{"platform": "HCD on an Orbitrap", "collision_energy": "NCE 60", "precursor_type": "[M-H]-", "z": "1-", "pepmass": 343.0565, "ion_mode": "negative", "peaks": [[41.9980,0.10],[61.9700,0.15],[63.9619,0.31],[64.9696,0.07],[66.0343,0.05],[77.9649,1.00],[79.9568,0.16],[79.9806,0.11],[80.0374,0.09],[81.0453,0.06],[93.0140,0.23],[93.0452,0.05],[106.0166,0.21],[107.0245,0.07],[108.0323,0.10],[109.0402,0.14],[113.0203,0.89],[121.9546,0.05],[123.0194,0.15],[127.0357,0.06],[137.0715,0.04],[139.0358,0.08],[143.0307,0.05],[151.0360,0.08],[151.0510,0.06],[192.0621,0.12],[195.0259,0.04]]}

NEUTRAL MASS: 344.0642
PRECURSOR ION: C14H13F2N2O4S-
FRAGMENTS: 192.0621 C11H8F2N-; 113.0203 C6H3F2-; 93.0140 C6H2F-; 79.9806 H2NO2S-; 79.9568 O3S-; 77.9649 NO2S-; 63.9619 O2S-; 61.9700 NOS-
FORMULA: C14H14F2N2O4S
RDBE: 8
GROUPS: ester; sulfonamide; benzene ring; aryl fluoride
NAME: 3,5-DIFLUOROBENZYL 2-ETHYL-5-METHYL-2H-1,2,6-THIADIAZINE-4-CARBOXYLATE 1,1-DIOXIDE
SMILES: C(OC(=O)C1=CN(CC)S(=O)(=O)N=C1C)c1cc(F)cc(F)c1
